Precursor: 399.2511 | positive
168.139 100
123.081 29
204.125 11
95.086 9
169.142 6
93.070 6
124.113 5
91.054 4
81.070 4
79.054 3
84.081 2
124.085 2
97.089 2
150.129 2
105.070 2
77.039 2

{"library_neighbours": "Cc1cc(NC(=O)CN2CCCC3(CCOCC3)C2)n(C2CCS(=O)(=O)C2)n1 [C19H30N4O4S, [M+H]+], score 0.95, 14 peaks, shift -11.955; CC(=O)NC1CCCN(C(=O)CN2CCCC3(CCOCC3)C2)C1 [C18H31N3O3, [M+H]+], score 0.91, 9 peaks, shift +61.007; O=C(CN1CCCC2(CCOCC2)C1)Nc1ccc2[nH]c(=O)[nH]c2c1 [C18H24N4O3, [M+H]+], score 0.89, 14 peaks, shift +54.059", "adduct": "[M+H]+", "formula": "C21H30N6O2", "fragments": "204.125 C10H14N5+, 168.139 C10H18NO+, 123.081 C8H11O+", "diagnostic_ions": "84.081 = tetrahydropyridinium (piperidine type)", "smiles": "Cc1cc(C)nc(-n2nc(C)cc2NC(=O)CN2CCCC3(CCOCC3)C2)n1", "instrument": "Bruker timsTOF Pro 2", "collision_energy": "60 eV", "ccs": "195.5"}
